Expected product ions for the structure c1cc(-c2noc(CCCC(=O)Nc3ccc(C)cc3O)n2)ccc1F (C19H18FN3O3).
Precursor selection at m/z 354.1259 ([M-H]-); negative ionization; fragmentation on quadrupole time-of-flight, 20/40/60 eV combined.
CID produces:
m/z	Abundance (%)	assignment
122.061	100	C7H8NO-
354.127	37	C19H17FN3O3-
176.072	25	C10H10NO2-
164.072	20	C9H10NO2-
177.050	11
121.053	9	C7H7NO-
148.041	3	C8H6NO2-
158.062	2	C10H8NO-
107.038	2	C6H5NO-
Ion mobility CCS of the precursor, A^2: 190.8
